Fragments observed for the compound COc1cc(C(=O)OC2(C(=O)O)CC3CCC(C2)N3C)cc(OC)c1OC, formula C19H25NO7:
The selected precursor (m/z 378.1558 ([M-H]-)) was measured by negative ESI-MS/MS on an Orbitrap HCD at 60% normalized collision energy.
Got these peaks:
137.023 100 C7H5O3-
152.047 100 C8H8O3-
153.054 85 C8H9O3-
125.995 30 C5H2O4-
155.034 18
137.995 17
109.029 16
153.990 15
141.018 13
153.018 12
125.023 11
168.042 9 C8H8O4-
110.000 8 C5H2O3-
82.005 8 C4H2O2-
49.008 8 C4H-
81.034 7
